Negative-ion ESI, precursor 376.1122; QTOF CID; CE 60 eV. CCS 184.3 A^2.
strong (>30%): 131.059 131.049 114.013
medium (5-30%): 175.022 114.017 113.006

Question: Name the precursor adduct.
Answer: [M-H]-
Question: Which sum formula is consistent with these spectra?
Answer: C21H19N3O2S
Question: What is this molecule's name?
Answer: 4-{[(4-benzyl-5-methyl-4H-1,2,4-triazol-3-yl)sulfanyl]methyl}-7-methyl-2H-chromen-2-one
Question: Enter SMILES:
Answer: Cc1ccc2c(CSc3nnc(C)n3Cc3ccccc3)cc(=O)oc2c1
